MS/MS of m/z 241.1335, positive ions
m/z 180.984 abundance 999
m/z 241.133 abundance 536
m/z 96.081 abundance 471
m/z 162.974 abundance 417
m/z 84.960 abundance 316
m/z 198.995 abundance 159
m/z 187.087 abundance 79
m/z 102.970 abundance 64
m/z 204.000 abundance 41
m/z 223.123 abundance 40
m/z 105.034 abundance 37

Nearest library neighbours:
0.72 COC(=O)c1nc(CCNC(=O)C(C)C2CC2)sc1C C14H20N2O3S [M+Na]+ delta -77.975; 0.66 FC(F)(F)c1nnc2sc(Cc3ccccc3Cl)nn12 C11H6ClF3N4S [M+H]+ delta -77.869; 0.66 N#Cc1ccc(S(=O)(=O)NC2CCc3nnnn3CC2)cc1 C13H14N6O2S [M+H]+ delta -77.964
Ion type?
[M+H-H2O]+
Molecular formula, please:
C15H18N2O2
MS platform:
Orbitrap ID-X
CE:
NCE 20
